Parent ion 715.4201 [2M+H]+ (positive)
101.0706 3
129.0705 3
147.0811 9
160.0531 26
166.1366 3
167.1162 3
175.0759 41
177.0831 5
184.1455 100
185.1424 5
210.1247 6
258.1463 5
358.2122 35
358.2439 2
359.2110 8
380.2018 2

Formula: C20H27N3O3
Fragments: 358.2122 C20H28N3O3+, 184.1455 C9H18N3O+, 175.0759 C11H11O2+
Smiles: COc1ccccc1C1CC1C(=O)N1CCC(N2CCCNC2=O)CC1
Instrument: Bruker timsTOF Pro 2
Collision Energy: 60 eV
Ccs: 262.0
